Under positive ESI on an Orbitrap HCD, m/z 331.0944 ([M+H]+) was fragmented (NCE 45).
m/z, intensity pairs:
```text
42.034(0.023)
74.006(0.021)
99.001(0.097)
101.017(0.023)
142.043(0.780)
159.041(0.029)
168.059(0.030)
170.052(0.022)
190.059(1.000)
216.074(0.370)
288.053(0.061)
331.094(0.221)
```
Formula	C12H13F3N6S
Smiles	Cc1nnc(N2CCN(c3nccc(C(F)(F)F)n3)CC2)s1
